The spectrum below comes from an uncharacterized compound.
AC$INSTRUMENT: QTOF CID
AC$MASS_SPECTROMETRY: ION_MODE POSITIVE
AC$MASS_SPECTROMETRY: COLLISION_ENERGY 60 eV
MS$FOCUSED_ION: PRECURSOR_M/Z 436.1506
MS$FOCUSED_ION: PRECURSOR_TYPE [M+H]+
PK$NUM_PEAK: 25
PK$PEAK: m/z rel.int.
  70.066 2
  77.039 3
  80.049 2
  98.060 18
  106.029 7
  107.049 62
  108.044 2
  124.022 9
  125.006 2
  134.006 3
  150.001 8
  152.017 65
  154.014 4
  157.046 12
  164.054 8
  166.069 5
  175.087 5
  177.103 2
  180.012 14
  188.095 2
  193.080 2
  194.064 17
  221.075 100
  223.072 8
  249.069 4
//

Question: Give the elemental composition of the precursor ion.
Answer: C21H24F2N3O3S+
Question: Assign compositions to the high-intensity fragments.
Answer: 221.075 C11H13N2OS+; 180.012 C8H6NO2S+; 157.046 C8H7F2O+; 150.001 C7H4NOS+; 124.022 C6H6NS+; 107.049 C7H7O+; 106.029 C6H4NO+; 98.060 C5H8NO+
Question: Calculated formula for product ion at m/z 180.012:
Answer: C8H6NO2S+
Question: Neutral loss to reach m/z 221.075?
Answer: C10H11F2NO2
Question: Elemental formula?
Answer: C21H23F2N3O3S
Question: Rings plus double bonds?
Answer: 11
Question: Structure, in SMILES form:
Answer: C(F)(F)Oc1ccc(CN(C)C(=O)CSc2ccc(C(=O)N3CCCC3)cn2)cc1
